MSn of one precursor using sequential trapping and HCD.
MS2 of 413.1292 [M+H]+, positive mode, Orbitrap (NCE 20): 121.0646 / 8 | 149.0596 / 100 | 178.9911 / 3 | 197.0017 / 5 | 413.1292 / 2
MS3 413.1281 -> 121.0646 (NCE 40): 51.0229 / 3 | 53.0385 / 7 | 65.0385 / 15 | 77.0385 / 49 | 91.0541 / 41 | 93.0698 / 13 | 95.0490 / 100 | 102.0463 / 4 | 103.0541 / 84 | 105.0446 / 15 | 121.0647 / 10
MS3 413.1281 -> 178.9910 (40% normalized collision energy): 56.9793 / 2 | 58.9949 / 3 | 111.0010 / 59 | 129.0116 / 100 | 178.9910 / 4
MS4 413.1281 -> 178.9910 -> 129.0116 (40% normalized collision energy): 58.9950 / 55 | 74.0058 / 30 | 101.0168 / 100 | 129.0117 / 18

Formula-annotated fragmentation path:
C20H21N4O4S+ -(C12H12N4O3S)-> C8H9O+
C20H21N4O4S+ -(C13H18N2O2)-> C7H3N2O2S+
{"formula": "C20H20N4O4S", "smiles": "CCOc1ccccc1C(=O)N1CCN(C(=O)c2cnc3sccn3c2=O)CC1"}
